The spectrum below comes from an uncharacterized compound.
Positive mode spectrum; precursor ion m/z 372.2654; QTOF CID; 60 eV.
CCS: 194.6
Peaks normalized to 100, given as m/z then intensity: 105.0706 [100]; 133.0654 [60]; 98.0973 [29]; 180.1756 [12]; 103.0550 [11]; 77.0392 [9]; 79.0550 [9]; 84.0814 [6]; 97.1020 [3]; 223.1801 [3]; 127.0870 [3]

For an [M+H]+ ion, the uncharged species has mass 372.2654 - 1.0073 = 371.2581 Da.
Against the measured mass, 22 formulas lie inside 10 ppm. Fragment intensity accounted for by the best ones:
C15H33N9S +0.4 ppm, 75%
C22H33N3O2 +2.3 ppm, 100%
C17H34ClN7 +4.6 ppm, 95%
C15H30FN9O +6.4 ppm, 100%
C18H29N9 +9.5 ppm, 75%
Rather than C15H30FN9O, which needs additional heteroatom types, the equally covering C22H33N3O2 is selected (+2.3 ppm, RDBE 8).
Working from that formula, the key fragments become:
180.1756 C12H22N+, loss of C10H12N2O2
133.0654 C9H9O+, loss of C13H25N3O
105.0706 C8H9+, loss of C14H25N3O2
103.0550 C8H7+, loss of C14H27N3O2
98.0973 C6H12N+, loss of C16H22N2O2
Structural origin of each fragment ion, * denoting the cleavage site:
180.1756 *C1CCN(CC2CCCCC2)CC1
133.0654 *C1CCOc2ccccc21
98.0973 *CN1CCC(*)CC1
Verdict: O=C(NC1CCN(CC2CCCCC2)CC1)NC1CCOc2ccccc21 (formula C22H33N3O2).
